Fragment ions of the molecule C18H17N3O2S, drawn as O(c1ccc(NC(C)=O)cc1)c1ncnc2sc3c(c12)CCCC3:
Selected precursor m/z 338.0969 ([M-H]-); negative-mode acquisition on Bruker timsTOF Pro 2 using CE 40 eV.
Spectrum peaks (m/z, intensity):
strong (>30%): 134.0249 149.0478 205.0437
medium (5-30%): 117.0454 296.0884 338.0959
weak (<5%): 106.0296
Collision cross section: 191.7
